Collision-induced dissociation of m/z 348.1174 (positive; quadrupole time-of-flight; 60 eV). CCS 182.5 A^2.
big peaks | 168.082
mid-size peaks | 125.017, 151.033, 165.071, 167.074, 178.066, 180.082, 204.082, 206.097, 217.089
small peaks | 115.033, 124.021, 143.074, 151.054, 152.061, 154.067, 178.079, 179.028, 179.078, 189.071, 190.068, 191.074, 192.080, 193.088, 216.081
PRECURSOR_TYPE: [M+H]+
MONOISOTOPIC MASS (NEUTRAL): 347.1092
Formulas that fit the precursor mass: C17H18FN3O2S (-0.7 ppm), C20H17N3OS (+2.6 ppm), C15H23FNO3PS (-5.5 ppm), C14H20Cl2FN5 (+6.2 ppm), C17H21N3OS2 (-7.1 ppm); 79 CHNOPSFCl formulas within 10 ppm
What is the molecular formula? C20H17N3OS
What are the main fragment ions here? 180.082 C13H10N+; 168.082 C12H10N+; 167.074 C12H9N+; 165.071 C13H9+; 151.033 C7H7N2S+; 125.017 C5H5N2S+
IHD? 14
Any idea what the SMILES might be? Cc1csc2nc(CNc3ccccc3-c3ccccc3)cc(=O)n12
